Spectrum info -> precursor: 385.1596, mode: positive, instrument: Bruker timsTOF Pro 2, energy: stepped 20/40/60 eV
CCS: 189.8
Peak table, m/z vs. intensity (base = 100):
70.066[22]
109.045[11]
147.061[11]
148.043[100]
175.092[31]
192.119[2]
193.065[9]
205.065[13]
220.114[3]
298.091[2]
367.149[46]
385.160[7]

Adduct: [M+H]+
Formula: C18H25FN2O4S
Smiles: CS(=O)(=O)N1CCCC1C(=O)N1CCC(O)(Cc2cccc(F)c2)CC1
